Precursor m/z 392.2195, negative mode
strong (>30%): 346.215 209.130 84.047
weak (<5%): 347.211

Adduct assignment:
[M+HCOO]-
Formula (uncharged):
C19H29N3O3
Composition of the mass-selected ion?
C20H30N3O5-
Which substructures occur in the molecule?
amide
Can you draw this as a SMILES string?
O=C(NC(C)(C)c1c(C)noc1C)C1CCC(NC(=O)C2CC2)CC1
Which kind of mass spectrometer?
Bruker timsTOF Pro 2
CE:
20/40/60 eV combined
Collision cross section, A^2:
198.3
